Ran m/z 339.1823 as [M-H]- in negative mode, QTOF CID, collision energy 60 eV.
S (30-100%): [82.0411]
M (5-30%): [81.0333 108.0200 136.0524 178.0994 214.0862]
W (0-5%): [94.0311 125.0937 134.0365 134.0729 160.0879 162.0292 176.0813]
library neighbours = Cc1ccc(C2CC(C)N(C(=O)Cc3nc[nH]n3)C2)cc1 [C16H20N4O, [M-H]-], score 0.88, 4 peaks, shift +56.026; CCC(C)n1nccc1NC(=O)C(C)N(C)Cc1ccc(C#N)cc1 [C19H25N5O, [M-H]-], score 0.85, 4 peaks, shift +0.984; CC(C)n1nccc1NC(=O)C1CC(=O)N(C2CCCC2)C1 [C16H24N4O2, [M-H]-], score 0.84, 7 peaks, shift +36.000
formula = C19H24N4O2
precursor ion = C19H23N4O2-
rdbe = 10
smiles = Cc1ccc(CN2CC(C(=O)Nc3ccnn3C(C)C)CC2=O)cc1
